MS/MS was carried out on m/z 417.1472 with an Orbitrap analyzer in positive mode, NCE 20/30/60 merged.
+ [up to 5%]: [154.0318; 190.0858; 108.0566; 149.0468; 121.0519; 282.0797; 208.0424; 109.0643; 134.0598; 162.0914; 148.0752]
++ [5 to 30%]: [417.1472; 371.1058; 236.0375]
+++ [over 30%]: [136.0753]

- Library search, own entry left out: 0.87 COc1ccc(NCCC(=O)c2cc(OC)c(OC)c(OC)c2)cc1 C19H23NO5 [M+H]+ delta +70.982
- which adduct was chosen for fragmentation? [M+H]+
- Formula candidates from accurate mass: C16H31Cl2N2O4P (+0.2 ppm), C16H22ClF5N4O (-0.7 ppm), C21H24N2O5S (-1.6 ppm), C13H23ClF2N6O5 (+3.1 ppm), C19H23F3N2O3S (+4.3 ppm); 96 CHNOPSFCl formulas within 5 ppm
- Molecular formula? C21H24N2O5S
- Deduced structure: CCOC(=O)c1cc(CC)sc1NC(=O)C1CC(=O)N(c2ccc(OC)cc2)C1
